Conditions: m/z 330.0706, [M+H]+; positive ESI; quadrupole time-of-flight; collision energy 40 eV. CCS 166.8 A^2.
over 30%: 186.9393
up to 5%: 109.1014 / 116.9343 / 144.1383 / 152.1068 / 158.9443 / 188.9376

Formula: C14H20BrNO3
Fragments: 186.9393 C6H4BrO2+; 116.9343 C3H2Br+
Smiles: Cc1oc(Br)cc1C(=O)N1CCCC(CCO)CC1
